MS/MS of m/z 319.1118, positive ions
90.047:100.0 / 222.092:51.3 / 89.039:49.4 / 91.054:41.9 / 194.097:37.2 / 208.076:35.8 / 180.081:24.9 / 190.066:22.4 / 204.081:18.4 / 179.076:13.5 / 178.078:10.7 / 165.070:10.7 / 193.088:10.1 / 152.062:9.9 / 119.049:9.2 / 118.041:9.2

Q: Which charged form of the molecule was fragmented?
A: [M+H]+
Q: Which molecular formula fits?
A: C16H18N2O3S
Q: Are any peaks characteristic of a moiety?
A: 91.054 = benzyl/tropylium
Q: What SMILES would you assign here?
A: Cc1ccc(NC(=O)c2cccc(CN)c2)cc1S(C)(=O)=O
Q: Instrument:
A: Bruker timsTOF Pro 2
Q: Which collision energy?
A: 60 eV
Q: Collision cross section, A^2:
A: 170.2
